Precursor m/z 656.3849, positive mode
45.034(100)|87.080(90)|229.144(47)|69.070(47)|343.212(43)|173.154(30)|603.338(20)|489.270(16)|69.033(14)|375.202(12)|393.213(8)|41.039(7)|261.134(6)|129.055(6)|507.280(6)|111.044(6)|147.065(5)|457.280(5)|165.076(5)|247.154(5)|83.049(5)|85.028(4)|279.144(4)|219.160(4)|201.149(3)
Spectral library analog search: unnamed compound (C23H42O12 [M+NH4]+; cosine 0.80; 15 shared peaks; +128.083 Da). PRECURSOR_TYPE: [M+NH4]+. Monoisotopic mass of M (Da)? 638.3514. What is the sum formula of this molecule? C30H54O14. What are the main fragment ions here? 603.338 C30H51O12+, 489.270 C24H41O10+, 343.212 C18H31O6+, 229.144 C12H21O4+, 173.154 C10H21O2+, 87.080 C5H11O+, 69.070 C5H9+, 45.034 C2H5O+. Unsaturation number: 4. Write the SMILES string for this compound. CCC(C)C(O)C(=O)OC(C(=O)OC(C(=O)OC(C(=O)OCC(O)C(O)C(O)C(O)CO)C(C)CC)C(C)CC)C(C)CC. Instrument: Orbitrap ID-X, MSn scans merged into one pseudo-MS2. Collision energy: stepped or merged NCE 15/20/30/40/60.
